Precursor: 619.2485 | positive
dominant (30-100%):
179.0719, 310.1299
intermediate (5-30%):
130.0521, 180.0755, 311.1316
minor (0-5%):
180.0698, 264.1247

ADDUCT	[2M+H]+
NEUTRAL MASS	309.1212
FORMULA	C15H19NO6
FRAGMENTS	310.1299 C15H20NO6+; 264.1247 C14H18NO4+; 179.0719 C10H11O3+
SMILES	COc1cc(C)c(C(=O)N2CCOC(C(=O)O)C2)cc1OC
INSTRUMENT	Bruker timsTOF Pro 2
COLLISION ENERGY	40 eV
CCS	230.0
